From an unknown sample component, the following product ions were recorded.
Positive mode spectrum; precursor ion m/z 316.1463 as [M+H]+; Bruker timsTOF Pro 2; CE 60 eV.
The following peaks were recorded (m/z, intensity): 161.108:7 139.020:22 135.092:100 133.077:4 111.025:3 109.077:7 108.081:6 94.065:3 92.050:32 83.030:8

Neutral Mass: 315.1383
Formula: C17H18FN3O2
Smiles: C(=O)(c1c(O)cccc1F)N1CCN(c2cc(C)ccn2)CC1
